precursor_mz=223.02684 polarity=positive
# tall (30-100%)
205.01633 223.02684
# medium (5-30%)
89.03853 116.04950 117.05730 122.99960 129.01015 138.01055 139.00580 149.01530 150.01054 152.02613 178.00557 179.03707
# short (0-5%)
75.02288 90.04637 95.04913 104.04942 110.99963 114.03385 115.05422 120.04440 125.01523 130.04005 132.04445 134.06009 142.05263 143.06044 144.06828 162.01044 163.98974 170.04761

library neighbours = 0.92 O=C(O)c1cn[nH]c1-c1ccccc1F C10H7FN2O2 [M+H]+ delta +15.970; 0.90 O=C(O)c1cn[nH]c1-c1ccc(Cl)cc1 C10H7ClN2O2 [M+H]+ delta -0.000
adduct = [M+H]+
neutral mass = 222.0196
formula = C10H7ClN2O2
rdbe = 8
smiles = O=C(O)c1cn[nH]c1-c1ccccc1Cl
instrument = Orbitrap ID-X
collision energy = stepped or merged NCE 20/30/60
